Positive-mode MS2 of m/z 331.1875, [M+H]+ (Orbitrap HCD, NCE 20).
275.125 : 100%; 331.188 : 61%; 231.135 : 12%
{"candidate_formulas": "C16H22N6O2 (-0.6 ppm), C16H30N2OS2 (+0.8 ppm), C21H24F2O (+2.1 ppm), C15H26N2O6 (+3.4 ppm), C13H28F2N2O3S (+4.1 ppm); 16 CHNOPSFCl formulas within 5 ppm", "formula": "C16H22N6O2", "fragments": "275.125 C12H15N6O2+; 231.135 C11H15N6+", "groups": "carbamate; pyrrolidine", "smiles": "CC(C)(C)OC(=O)N1CC2CN(c3ccc4nncn4n3)CC2C1"}
